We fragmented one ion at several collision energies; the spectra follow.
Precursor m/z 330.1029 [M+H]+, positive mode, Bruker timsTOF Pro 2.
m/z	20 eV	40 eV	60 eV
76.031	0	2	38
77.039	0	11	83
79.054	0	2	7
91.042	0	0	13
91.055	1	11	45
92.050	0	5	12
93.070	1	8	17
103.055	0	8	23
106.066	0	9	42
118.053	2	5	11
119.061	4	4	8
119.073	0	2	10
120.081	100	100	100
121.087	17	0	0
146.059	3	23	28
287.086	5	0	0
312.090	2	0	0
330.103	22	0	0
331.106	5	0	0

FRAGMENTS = 120.081 C8H10N+; 119.073 C8H9N+; 106.066 C7H8N+; 103.055 C8H7+; 93.070 C7H9+; 91.055 C7H7+; 77.039 C6H5+; 76.031 C6H4+
FORMULA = C15H15N5O2S
SMILES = Cc1cccc(C)c1NS(=O)(=O)c1cccc(-n2cnnn2)c1
